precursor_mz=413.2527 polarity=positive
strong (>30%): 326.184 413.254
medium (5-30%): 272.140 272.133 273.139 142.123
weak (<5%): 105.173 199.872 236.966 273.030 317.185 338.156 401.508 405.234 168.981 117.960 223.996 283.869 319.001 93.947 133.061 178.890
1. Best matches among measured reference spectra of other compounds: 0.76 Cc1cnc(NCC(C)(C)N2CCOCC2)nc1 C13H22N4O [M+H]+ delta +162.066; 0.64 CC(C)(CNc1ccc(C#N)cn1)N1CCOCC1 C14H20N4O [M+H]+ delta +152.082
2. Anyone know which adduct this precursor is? [M+Na]+
3. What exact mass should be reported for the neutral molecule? 390.2631
4. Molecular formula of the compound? C21H34N4O3
5. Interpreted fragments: 326.184 C17H25N3NaO2+; 142.123 C8H16NO+
6. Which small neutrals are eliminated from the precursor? C4H9NO (morpholine) to 326.184
7. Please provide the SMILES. Cc1cccc(NC(=O)CN(C)CC(=O)NCC(C)(C)N2CCOCC2)c1C
8. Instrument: Bruker timsTOF Pro 2
9. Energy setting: 40 eV
10. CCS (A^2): 207.1
